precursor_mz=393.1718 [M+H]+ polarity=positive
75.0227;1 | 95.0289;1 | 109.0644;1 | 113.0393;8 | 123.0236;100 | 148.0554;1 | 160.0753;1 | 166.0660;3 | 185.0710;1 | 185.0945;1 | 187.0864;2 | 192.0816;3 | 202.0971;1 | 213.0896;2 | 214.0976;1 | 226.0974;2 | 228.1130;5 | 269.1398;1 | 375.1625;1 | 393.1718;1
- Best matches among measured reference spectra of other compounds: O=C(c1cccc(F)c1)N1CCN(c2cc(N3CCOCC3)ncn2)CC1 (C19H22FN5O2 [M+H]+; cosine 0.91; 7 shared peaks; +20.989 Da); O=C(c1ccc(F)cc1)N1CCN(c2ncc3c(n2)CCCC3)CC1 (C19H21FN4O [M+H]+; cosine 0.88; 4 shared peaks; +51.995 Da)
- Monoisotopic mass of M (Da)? 392.1649
- What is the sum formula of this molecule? C22H21FN4O2
- Which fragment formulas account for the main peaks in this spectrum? 228.1130 C13H14N3O+, 192.0816 C11H11FNO+, 166.0660 C9H9FNO+, 123.0236 C7H4FO+
- Predicted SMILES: COc1ccc(-c2ccc(N3CCN(C(=O)c4cccc(F)c4)CC3)nn2)cc1
- Instrument: Orbitrap ID-X
- CE: NCE 60%
